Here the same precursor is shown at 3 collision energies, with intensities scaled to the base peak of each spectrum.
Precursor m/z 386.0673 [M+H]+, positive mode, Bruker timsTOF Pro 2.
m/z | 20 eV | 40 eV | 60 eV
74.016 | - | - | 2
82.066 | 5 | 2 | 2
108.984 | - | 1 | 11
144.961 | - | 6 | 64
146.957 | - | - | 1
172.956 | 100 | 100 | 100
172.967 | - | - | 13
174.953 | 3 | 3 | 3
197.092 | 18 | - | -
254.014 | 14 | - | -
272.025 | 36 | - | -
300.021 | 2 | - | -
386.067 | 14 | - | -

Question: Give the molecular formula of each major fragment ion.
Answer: 272.025 C12H12Cl2NO2+; 254.014 C12H10Cl2NO+; 197.092 C9H13N2O3+; 172.956 C7H3Cl2O+; 144.961 C6H3Cl2+; 108.984 C6H2Cl+
Question: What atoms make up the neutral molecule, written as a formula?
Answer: C16H17Cl2N3O4
Question: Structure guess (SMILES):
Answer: COCc1noc(C2(NC(=O)c3ccc(Cl)cc3Cl)CCOCC2)n1
